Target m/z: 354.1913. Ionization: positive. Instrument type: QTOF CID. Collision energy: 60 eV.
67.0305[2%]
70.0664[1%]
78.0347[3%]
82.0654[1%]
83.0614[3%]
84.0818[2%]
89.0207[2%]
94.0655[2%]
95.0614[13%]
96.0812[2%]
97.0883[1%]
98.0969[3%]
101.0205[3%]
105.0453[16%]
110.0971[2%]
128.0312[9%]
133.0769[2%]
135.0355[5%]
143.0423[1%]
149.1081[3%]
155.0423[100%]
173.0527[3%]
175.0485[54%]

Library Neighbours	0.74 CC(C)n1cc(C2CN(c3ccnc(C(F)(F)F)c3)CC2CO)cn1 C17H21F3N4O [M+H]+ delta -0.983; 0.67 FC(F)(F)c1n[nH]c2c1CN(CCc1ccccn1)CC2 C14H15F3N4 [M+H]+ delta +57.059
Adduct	[M+H]+
Candidate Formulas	C14H24ClN9 (-0.8 ppm), C17H22F3N5 (+3.7 ppm), C16H26F3NO4 (+7.4 ppm), C22H27NOS (+7.6 ppm); 32 CHNOPSFCl formulas within 10 ppm
Formula	C17H22F3N5
Precursor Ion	C17H23F3N5+
Smiles	C1CC(CNc2ccnc(C(F)(F)F)c2)C(c2ccnn2C)N(C)C1
